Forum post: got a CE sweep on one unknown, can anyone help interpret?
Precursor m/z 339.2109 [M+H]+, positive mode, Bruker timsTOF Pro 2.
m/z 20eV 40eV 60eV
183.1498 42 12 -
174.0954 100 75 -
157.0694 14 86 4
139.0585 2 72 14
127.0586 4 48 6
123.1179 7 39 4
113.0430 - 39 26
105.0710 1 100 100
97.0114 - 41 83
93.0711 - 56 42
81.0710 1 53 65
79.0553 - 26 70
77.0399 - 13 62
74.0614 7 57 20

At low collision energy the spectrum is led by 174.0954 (C8H16NOS+); at high energy, 105.0710 (C8H9+) takes over.
FRAGMENTS: 183.1498 C10H19N2O+, 174.0954 C8H16NOS+, 157.0694 C8H13OS+, 139.0585 C8H11S+, 127.0586 C7H11S+, 123.1179 C9H15+, 113.0430 C6H9S+, 105.0710 C8H9+
FORMULA: C18H30N2O2S
SMILES: O=C(NC1CCCC(C2CC2)C1)NC1CCOC2(CCSC2)C1
